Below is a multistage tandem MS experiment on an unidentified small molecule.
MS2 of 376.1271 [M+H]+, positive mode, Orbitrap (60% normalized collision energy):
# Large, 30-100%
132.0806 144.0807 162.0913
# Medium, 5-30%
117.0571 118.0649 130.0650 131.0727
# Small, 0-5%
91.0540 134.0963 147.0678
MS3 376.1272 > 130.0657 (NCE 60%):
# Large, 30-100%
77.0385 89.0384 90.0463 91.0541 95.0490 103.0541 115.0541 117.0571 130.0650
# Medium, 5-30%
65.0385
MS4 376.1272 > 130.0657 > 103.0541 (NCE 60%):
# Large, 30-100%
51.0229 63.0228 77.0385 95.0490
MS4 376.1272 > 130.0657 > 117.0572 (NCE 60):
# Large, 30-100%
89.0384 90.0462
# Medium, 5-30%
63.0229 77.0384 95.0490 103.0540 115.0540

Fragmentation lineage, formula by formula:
C19H17F3N3O2+ -(C10H9F3N2O2)-> C9H8N+ -(CHN)-> C8H7+
C19H17F3N3O2+ -(C10H9F3N2O2)-> C9H8N+ -(CH)-> C8H7N+
1. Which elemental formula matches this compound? C19H16F3N3O2
2. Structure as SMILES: OCC1CN(Cc2nc(-c3cccc(C(F)(F)F)c3)no2)c2ccccc21
